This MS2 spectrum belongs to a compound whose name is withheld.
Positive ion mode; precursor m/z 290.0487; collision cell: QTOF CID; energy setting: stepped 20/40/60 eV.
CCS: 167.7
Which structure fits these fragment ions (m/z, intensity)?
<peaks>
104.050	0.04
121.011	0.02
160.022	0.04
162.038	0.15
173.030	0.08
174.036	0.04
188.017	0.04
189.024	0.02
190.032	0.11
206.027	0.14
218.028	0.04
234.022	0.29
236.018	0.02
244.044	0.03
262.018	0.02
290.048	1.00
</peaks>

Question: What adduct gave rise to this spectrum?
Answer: [M+H]+
Question: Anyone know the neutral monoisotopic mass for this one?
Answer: 289.0409
Question: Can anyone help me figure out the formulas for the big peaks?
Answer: 234.022 C11H8NO3S+; 190.032 C10H8NOS+; 188.017 C10H6NOS+; 174.036 C10H8NS+; 173.030 C10H7NS+
Question: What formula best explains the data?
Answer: C14H11NO4S
Question: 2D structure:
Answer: O=C(O)c1cnc(C=Cc2ccc3c(c2)OCCO3)s1
